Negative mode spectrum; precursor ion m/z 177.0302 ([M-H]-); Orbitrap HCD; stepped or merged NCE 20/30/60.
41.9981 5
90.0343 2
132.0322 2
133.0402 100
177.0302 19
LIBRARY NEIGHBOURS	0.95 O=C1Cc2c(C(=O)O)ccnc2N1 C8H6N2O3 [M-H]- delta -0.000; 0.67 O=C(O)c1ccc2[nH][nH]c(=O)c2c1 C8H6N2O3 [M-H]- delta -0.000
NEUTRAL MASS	178.0378
FORMULA	C8H6N2O3
DIAGNOSTIC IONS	41.9981 = cyanate
SMILES	O=C(O)c1cccc2[nH]c(=O)[nH]c12
